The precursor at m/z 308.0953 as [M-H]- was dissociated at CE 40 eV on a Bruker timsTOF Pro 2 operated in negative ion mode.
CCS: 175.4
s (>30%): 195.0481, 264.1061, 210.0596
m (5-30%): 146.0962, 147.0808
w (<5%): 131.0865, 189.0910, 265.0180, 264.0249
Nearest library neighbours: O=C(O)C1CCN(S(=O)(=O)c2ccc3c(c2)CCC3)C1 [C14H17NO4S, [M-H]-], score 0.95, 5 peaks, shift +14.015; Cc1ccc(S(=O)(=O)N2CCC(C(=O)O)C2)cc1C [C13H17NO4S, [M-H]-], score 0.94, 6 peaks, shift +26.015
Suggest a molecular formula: C15H19NO4S
In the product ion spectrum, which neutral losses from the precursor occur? CO2 (carbon dioxide) to 264.1061
Which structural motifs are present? carboxylic acid, sulfonamide, benzene ring, pyrrolidine
Give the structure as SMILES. O=C(O)C1CCN(S(=O)(=O)c2ccc3c(c2)CCCC3)C1
